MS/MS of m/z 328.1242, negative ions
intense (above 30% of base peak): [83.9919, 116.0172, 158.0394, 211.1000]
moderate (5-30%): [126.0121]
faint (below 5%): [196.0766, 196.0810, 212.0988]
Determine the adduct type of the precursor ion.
[M-H]-
Which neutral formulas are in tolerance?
C16H19N5OS (+1.4 ppm), C13H25F2NO2S2 (+6.1 ppm), C8H15F4N9O (-6.4 ppm); 46 CHNOPSFCl formulas within 10 ppm
Elemental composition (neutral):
C16H19N5OS
Write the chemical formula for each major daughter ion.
158.0394 C5H8N3OS-, 126.0121 C4H4N3S-, 83.9919 C3H2NS-
SMILES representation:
c1(-n2cccn2)ccc(CNc2nc(CCOC)ns2)c(C)c1
Instrument:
Bruker timsTOF Pro 2
Which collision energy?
40 eV
CCS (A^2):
187.8
